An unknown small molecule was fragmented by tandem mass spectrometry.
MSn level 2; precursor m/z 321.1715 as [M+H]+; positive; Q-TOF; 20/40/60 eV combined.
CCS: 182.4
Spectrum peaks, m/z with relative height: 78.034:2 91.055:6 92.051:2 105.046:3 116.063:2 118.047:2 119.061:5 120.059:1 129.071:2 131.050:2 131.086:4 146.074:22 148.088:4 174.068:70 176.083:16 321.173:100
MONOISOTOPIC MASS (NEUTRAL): 320.1637
Which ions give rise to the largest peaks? 176.083 C9H10N3O+; 174.068 C9H8N3O+; 146.074 C8H8N3+; 131.086 C10H11+; 91.055 C7H7+
Which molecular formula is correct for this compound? C19H20N4O
Anyone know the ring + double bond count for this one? 12
Structural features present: amide, benzene ring, pyridine, pyrrolidine, pyrazole
SMILES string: Cc1nn(C)c2ncc(C(=O)N3CCC(c4ccccc4)C3)cc12
